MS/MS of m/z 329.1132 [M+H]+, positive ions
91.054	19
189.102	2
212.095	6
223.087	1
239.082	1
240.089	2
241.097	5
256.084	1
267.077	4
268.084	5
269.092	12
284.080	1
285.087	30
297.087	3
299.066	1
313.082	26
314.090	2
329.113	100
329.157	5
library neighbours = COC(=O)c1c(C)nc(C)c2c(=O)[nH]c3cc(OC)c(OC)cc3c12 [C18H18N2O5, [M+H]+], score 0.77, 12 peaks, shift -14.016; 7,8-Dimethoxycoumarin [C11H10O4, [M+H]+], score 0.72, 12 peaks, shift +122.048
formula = C17H16N2O5
precursor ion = C17H17N2O5+
fragments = 313.082 C16H13N2O5+, 297.087 C16H13N2O4+, 285.087 C15H13N2O4+, 269.092 C15H13N2O3+, 268.084 C15H12N2O3+, 267.077 C15H11N2O3+, 241.097 C14H13N2O2+
class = Diazanaphthalenes / Naphthyridines
groups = carboxylic acid; methoxy; benzene ring; pyridine
smiles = COc1cc2nc(O)c3c(C)nc(C)c(C(=O)O)c3c2cc1OC
name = 8,9-dimethoxy-2,4-dimethyl-5-oxo-5,6-dihydrobenzo[c][2,7]naphthyridine-1-carboxylic acid
instrument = Orbitrap ID-X
collision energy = stepped or merged NCE 20/60
